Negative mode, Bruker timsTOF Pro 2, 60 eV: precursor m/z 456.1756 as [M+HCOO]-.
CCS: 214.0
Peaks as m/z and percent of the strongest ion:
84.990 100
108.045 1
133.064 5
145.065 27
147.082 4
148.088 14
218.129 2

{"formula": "C20H24F3N3O3", "fragments": "148.088 C8H10N3-; 147.082 C10H11O-; 145.065 C10H9O-; 84.990 CF3O-", "groups": "amide; benzene ring; pyrazole; trifluoromethyl", "smiles": "Cc1c(CCC(=O)NC2(c3cccc(OC(F)(F)F)c3)CCOCC2)cnn1C"}
